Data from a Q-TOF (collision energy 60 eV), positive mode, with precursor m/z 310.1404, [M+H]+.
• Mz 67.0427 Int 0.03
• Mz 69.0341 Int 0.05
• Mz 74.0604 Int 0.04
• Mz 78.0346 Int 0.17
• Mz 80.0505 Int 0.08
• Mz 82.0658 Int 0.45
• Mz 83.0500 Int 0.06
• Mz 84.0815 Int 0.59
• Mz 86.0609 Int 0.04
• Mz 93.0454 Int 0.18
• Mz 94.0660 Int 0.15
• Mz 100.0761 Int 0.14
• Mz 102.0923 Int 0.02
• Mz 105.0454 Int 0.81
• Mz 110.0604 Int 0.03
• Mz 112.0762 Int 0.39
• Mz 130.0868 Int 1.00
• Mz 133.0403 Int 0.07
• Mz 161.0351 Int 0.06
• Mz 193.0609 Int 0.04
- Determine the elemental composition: C14H19N3O5
- Any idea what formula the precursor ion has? C14H20N3O5+
- Assigned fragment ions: 130.0868 C6H12NO2+; 112.0762 C6H10NO+; 105.0454 C6H5N2+; 84.0815 C5H10N+; 82.0658 C5H8N+
- What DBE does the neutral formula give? 7
- Candidate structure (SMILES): COC(=O)c1cccc(NC(=O)CN2CC(O)CC(O)C2)n1
